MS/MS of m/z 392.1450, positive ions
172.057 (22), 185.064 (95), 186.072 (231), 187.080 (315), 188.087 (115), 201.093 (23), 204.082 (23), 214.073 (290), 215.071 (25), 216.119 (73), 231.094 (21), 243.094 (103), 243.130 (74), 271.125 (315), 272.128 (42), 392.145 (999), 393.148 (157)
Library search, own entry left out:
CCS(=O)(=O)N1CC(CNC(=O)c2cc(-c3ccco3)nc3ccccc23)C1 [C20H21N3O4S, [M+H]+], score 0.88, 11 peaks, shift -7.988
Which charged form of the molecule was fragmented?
[M+H]+
Which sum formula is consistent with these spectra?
C19H22FN3O3S
Give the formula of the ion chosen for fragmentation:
C19H23FN3O3S+
Fragment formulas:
271.125 C16H16FN2O+, 243.130 C15H16FN2+, 243.094 C14H12FN2O+, 186.072 C12H9FN+
Proposed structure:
CCS(=O)(=O)N1CC(CNC(=O)c2cc(C3CC3)nc3ccc(F)cc23)C1
Instrument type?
Bruker timsTOF Pro 2
Collision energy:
stepped 20/40/60 eV
CCS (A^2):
187.6
